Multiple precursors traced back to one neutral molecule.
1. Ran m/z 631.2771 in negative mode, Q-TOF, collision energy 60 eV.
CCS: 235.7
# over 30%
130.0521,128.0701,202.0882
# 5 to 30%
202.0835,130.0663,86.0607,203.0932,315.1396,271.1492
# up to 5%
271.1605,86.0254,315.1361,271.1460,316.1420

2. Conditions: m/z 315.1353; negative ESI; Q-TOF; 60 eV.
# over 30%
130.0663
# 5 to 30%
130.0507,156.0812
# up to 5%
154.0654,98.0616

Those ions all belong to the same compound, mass 316.1422 from 631.2771 as [2M-H]-, 316.1426 from 315.1353 as [M-H]-.
1. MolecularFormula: C17H20N2O4
2. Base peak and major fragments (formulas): from the [M-H]- precursor, 156.0812 C11H10N-, 154.0654 C11H8N-, 130.0663 C9H8N-, 130.0507 C5H8NO3-
3. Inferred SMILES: Cc1cccc2c(CCC(=O)N3CCOCC3C(=O)O)c[nH]c12
